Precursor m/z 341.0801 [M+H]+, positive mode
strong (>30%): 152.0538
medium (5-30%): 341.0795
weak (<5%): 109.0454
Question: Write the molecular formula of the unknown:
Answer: C15H17FN2O2S2
Question: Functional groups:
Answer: sulfonamide; benzene ring; thiazole; aryl fluoride
Question: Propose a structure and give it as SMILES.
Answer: Cc1csc(C2(NS(=O)(=O)Cc3ccccc3F)CCC2)n1
Question: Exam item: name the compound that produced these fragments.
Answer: 1-(2-fluorophenyl)-N-[1-(4-methyl-1,3-thiazol-2-yl)cyclobutyl]methanesulfonamide
Question: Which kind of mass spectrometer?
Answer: Bruker timsTOF Pro 2
Question: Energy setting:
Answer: 20 eV
